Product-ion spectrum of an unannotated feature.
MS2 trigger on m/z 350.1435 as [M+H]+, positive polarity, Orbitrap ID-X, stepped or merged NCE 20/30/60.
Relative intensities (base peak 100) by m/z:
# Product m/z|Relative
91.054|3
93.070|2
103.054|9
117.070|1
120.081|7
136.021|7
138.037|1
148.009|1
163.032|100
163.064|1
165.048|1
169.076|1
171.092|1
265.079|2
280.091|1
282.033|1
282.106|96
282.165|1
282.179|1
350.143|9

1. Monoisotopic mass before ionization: 349.1361
2. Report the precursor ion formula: C19H20N5S+
3. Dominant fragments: 282.106 C16H16N3S+, 163.032 C8H7N2S+, 120.081 C8H10N+, 103.054 C8H7+
4. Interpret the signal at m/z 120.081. C8H10N+
5. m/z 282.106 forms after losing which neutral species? C3H4N2
6. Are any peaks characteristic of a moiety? 91.054 = benzyl/tropylium
7. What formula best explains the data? C19H19N5S
8. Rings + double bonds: 13
9. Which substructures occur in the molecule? aniline nitrogen, benzene ring, thiophene, imidazole, pyrimidine
10. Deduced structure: Cc1nc(NCc2ccccc2Cn2ccnc2)c2c(C)csc2n1
